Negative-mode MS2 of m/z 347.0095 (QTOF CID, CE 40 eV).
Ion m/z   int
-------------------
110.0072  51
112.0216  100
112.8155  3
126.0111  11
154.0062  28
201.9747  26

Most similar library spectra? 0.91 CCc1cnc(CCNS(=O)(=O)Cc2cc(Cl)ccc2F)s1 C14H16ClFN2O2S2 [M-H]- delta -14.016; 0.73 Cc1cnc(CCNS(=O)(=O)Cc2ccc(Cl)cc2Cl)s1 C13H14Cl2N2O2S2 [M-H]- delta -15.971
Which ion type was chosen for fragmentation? [M-H]-
Formulas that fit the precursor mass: C13H14ClFN2O2S2 (-0.4 ppm), C16H5ClN6O2 (+1.5 ppm), C10H9ClF4N2O5 (+9.1 ppm); 146 CHNOPSFCl formulas within 10 ppm
Molecular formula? C13H14ClFN2O2S2
What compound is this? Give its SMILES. Cc1cnc(CCNS(=O)(=O)Cc2cc(Cl)ccc2F)s1
